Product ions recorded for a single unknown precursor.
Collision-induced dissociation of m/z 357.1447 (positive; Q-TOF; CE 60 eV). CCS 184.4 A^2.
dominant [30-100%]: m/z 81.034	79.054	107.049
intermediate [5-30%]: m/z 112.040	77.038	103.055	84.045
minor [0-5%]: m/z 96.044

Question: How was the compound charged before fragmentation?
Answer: [M+H]+
Question: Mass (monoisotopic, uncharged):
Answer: 356.1372
Question: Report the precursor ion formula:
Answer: C19H21N2O5+
Question: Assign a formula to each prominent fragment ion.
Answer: 112.040 C5H6NO2+, 107.049 C7H7O+, 103.055 C8H7+, 84.045 C4H6NO+, 81.034 C5H5O+, 79.054 C6H7+, 77.038 C6H5+
Question: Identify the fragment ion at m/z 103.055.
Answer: C8H7+
Question: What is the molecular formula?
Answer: C19H20N2O5
Question: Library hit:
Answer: 3-({1-[(furan-2-yl)methyl]-5-oxopyrrolidin-3-yl}formamido)-3-phenylpropanoic acid
Question: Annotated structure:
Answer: c1cccc(C(CC(=O)O)NC(=O)C2CC(=O)N(Cc3ccco3)C2)c1
